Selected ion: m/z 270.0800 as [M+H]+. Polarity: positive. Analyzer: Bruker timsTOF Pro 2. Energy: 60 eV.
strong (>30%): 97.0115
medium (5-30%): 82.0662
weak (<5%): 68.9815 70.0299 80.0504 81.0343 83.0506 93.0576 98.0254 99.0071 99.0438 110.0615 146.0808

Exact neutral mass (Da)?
269.0722
Elemental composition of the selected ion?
C12H16NO4S+
MS2 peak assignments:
110.0615 C6H8NO+, 97.0115 C5H5S+, 82.0662 C5H8N+
Write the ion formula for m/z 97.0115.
C5H5S+
Fragment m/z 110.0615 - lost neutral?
C6H8O3S
What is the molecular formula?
C12H15NO4S
double_bond_equivalents:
6
Can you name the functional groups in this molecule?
carboxylic acid; amide; alcohol; piperidine; thiophene
Which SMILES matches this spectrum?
O=C(Cc1ccsc1)N1CCC(O)(C(=O)O)CC1
